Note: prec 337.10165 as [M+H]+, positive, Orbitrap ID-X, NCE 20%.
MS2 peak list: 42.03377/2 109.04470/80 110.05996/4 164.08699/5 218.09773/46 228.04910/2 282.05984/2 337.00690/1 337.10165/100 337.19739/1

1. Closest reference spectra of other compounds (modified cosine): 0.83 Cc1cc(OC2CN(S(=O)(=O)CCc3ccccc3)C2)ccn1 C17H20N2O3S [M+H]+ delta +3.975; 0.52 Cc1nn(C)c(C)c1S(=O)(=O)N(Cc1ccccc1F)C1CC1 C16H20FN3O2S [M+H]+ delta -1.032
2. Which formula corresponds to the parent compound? C16H17FN2O3S
3. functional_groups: sulfonamide, benzene ring, pyridine, aryl fluoride
4. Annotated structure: Cc1cc(OC2CN(S(=O)(=O)Cc3ccc(F)cc3)C2)ccn1
